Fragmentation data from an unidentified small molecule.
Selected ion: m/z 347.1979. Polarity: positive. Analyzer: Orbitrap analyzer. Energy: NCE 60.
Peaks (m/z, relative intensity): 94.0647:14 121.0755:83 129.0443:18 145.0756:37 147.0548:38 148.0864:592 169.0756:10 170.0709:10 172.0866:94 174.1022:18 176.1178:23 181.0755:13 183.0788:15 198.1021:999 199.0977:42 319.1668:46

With [M+H]+ as the ion type, we get M = 347.1979 - 1.0073 = 346.1906.
Mass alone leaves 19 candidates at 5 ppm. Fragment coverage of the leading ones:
C20H22N6 +0.1 ppm, 98%
C17H23FN6O -3.2 ppm, 100%
C9H25ClF2N10 -4.0 ppm, 62%
Candidate C20H22N6 preferred (+0.1 ppm, RDBE 13); candidates such as C17H23FN6O achieve the same coverage only with more heteroatom kinds.
Assigned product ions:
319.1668 C18H19N6+, loss of ethylene (C2H4)
199.0977 C11H11N4+, loss of C9H12N2
198.1021 C12H12N3+, loss of C8H11N3
172.0866 C10H10N3+, loss of C10H13N3
148.0864 C8H10N3+, loss of C12H13N3
145.0756 C9H9N2+, loss of C11H14N4
121.0755 C7H9N2+, loss of C13H14N4
The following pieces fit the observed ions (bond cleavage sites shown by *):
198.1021 *CCN(CC*)c1cnc2ccccc2n1
148.0864 *N(*)c1cc(C2CCC2)ncn1
Identified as 2-[4-(6-Cyclobutylpyrimidin-4-yl)piperazin-1-yl]quinoxaline (C20H22N6); SMILES: c1ccc2nc(N3CCN(c4cc(C5CCC5)ncn4)CC3)cnc2c1
